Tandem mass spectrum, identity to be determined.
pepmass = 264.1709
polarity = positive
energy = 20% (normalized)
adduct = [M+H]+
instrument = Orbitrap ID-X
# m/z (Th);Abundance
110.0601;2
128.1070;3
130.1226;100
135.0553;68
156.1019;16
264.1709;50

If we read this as [M+H]+, the neutral should be 264.1709 - 1.0073 = 263.1636 Da.
Note: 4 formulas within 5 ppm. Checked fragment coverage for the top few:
C14H21N3O2 +0.9 ppm, 100%
C7H21N9S -1.7 ppm, 0%
C11H22FN3O3 -3.4 ppm, 63%
C9H22ClN7 +4.2 ppm, 0%
Preferred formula C14H21N3O2 -- +0.9 ppm, RDBE 6, strongest fragment support.
Explained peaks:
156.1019 C8H14NO2+, loss of C6H8N2
135.0553 C7H7N2O+, loss of C7H15NO
130.1226 C7H16NO+, loss of C7H6N2O
128.1070 C7H14NO+, loss of C7H8N2O
Suggested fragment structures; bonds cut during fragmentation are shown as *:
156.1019 *C(=O)N(CC)CC1CCCO1
135.0553 *C(=O)Nc1ccncc1C
130.1226 *N(CC)CC1CCCO1
128.1070 *N(CC)CC1CCCO1
We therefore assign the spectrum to CCN(CC1CCCO1)C(=O)Nc1ccncc1C, a compound of formula C14H21N3O2.
The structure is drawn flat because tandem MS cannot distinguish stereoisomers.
